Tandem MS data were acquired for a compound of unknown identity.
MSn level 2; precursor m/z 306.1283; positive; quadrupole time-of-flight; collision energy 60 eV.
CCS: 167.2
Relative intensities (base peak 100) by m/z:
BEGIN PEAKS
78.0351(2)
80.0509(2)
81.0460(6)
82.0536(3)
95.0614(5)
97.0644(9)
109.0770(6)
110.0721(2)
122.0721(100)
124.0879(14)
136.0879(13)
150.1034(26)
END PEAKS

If [M+H]+ is correct, the neutral compound is 306.1283 - 1.0073 = 305.1210 Da.
Within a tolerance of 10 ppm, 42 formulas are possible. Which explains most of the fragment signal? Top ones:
C8H19N9S2 +1.8 ppm, 100%
C13H13F2N7 +3.2 ppm, 100%
C15H19N3O2S +4.0 ppm, 100%
C11H19N3O7 -4.2 ppm, 100%
On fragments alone C15H19N3O2S and C8H19N9S2 are a draw. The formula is C15H19N3O2S (+4.0 ppm, RDBE 8).
The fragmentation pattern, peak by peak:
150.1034 C8H12N3+, loss of C7H8O2S
136.0879 C7H10N3+, loss of C8H10O2S
124.0879 C6H10N3+, loss of C9H10O2S
122.0721 C6H8N3+, loss of C9H12O2S
81.0460 C4H5N2+, loss of C11H15NO2S
Explained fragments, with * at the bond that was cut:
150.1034 *Cc1nnc(C2CCC2)n1C
136.0879 *c1nnc(C2CCC2)n1C
124.0879 *c1nnc(C2CCC2)n1*
122.0721 *c1nnc(C2CCC2)n1*
These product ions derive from COc1ccc(S(=O)Cc2nnc(C3CCC3)n2C)cc1, molecular formula C15H19N3O2S.
